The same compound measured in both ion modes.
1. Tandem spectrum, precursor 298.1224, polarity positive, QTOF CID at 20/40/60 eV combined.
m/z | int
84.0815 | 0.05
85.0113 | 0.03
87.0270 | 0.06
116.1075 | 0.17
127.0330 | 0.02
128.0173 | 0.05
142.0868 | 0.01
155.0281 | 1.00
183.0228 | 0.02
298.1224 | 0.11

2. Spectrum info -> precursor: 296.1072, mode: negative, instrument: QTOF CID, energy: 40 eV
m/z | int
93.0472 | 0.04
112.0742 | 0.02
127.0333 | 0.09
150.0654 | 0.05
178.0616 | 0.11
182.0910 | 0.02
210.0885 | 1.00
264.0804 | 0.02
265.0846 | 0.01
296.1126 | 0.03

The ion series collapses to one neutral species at 297.1151 from 298.1224 as [M+H]+, 297.1145 from 296.1072 as [M-H]-.
{"formula": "C13H19N3O3S", "fragments": "from the [M-H]- precursor, 127.0333 C5H7N2S-, 93.0472 C5H5N2-", "smiles": "COC1CCCN(C(=O)C(=O)Nc2nc(C)c(C)s2)C1"}
